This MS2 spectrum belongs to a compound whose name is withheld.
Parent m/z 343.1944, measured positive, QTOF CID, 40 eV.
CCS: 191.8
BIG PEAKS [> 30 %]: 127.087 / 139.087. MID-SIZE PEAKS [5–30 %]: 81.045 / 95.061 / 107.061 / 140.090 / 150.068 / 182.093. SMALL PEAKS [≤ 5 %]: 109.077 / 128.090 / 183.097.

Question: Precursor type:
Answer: [M+H]+
Question: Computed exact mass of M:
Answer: 342.1867
Question: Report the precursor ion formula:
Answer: C16H25F2N4O2+
Question: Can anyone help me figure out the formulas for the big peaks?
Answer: 182.093 C8H12N3O2+; 127.087 C6H11N2O+
Question: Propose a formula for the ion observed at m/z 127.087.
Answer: C6H11N2O+
Question: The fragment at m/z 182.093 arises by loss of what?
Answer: C8H13F2N
Question: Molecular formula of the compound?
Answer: C16H24F2N4O2
Question: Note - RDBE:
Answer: 6
Question: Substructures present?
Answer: methoxy, urea, pyrazole
Question: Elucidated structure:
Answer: COCCn1cc(CNC(=O)NC2CCC3(CC2)CC3(F)F)cn1
